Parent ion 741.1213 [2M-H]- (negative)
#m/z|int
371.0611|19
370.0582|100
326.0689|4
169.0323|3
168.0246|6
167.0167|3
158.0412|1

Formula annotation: C16H15F2NO5S. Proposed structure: O=C(O)CCc1ccc(S(=O)(=O)Nc2ccc(OC(F)F)cc2)cc1. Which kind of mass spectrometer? Bruker timsTOF Pro 2. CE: 20/40/60 eV combined. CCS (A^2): 243.8.
